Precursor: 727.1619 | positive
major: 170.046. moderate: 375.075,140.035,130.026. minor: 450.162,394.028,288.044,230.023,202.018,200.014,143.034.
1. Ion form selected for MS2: [2M+Na]+
2. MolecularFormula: C15H12N8OS
3. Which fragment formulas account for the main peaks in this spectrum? 375.075 C15H12N8NaOS+
4. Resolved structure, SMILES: COc1ccccc1-n1nnnc1Sc1nnnn1-c1ccccc1
5. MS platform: Bruker timsTOF Pro 2
6. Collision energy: 40 eV
7. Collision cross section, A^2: 259.5
